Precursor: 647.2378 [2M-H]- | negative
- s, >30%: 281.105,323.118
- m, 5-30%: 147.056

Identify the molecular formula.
C17H16N4O3
What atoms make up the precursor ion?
C34H31N8O6-
Can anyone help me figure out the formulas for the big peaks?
281.105 C15H13N4O2-; 147.056 C8H7N2O-
Structure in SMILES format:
CC(=O)Nc1cccc(NC(=O)c2ccc3c(c2)[nH]c(=O)n3C)c1
MS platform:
Bruker timsTOF Pro 2
Collision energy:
60 eV
Collision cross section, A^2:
258.8
